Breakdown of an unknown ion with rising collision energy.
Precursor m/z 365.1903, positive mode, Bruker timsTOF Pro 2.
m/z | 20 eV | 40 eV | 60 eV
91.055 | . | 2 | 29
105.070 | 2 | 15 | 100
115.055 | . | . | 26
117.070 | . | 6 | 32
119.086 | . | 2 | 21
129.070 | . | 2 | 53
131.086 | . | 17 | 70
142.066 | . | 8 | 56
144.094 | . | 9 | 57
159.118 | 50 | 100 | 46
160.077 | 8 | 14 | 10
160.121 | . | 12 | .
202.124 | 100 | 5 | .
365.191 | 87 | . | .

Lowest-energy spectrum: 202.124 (C13H16NO+) on top. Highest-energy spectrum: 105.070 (C8H9+) on top.
What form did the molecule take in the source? [M+H]+. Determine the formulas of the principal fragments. 202.124 C13H16NO+, 160.077 C10H10NO+, 159.118 C12H15+, 144.094 C11H12+, 142.066 C10H8N+, 131.086 C10H11+, 129.070 C10H9+, 119.086 C9H11+. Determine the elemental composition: C19H28N2O3S. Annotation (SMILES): N(CC1CCCCS1(=O)=O)C(=O)N1CC(c2ccc(C)cc2)CC1C.
